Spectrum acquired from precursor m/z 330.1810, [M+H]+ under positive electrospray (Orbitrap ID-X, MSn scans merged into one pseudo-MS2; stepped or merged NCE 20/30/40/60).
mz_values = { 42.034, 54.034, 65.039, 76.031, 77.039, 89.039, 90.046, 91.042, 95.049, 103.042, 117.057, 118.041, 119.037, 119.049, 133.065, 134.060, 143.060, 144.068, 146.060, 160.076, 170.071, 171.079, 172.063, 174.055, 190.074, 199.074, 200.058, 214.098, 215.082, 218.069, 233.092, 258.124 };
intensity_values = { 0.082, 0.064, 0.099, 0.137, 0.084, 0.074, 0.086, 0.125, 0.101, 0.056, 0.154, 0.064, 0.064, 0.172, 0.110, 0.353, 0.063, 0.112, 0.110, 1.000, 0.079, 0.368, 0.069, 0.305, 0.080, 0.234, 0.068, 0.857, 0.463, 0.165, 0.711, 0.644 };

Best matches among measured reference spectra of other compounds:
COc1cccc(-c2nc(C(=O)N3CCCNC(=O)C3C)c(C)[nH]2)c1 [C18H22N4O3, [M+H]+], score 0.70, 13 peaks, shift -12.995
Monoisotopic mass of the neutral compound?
329.1739
Candidate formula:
C18H23N3O3
What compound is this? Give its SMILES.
COc1cccc(-c2nc(C(=O)N3CCOCC3(C)C)c(C)[nH]2)c1
